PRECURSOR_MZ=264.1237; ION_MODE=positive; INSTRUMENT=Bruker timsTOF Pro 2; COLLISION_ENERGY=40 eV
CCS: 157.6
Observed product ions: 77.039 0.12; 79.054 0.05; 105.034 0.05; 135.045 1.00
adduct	[M+H]+
neutral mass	263.1158
precursor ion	C14H18NO4+
fragments	135.045 C8H7O2+; 105.034 C7H5O+; 77.039 C6H5+
diagnostic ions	135.045 = methylenedioxybenzyl or methoxybenzoyl; 77.039 = phenyl
formula	C14H17NO4
rdbe	7
groups	amide; benzene ring
smiles	CN(Cc1ccc2c(c1)OCO2)C(=O)C1CCCO1
